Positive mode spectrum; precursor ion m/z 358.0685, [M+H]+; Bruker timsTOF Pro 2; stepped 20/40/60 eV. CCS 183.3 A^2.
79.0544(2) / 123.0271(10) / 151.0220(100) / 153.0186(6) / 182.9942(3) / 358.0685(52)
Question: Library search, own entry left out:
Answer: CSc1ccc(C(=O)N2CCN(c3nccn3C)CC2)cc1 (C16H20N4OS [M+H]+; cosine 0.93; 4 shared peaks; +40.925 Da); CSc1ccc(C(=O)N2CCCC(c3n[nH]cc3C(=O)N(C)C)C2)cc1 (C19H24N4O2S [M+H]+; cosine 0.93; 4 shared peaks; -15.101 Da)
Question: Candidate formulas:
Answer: C17H15N3O2S2 (+1.8 ppm), C10H12FN9OS2 (+6.2 ppm), C11H12ClN7O5 (+6.7 ppm), C15H14F2NO5P (+9.7 ppm), C7H16F4N5O3PS (-9.9 ppm); 126 CHNOPSFCl formulas within 10 ppm
Question: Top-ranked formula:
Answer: C17H15N3O2S2
Question: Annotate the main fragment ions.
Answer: 151.0220 C8H7OS+; 123.0271 C7H7S+
Question: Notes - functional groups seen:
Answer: amide, methoxy, thioether, benzene ring
Question: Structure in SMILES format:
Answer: COc1cccc(-c2nsc(NC(=O)c3ccccc3SC)n2)c1
